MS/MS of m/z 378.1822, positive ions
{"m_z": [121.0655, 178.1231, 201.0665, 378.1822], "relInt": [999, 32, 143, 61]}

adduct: [M+H]+
neutral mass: 377.1739
formula: C22H23N3O3
fragments: 201.0665 C11H9N2O2+; 178.1231 C11H16NO+; 121.0655 C8H9O+
smiles: C=CCN(Cc1ccc(OC)cc1)C(=O)CCc1nc2ccccc2c(=O)[nH]1
instrument: Bruker timsTOF Pro 2
collision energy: 20 eV
ccs: 196.3
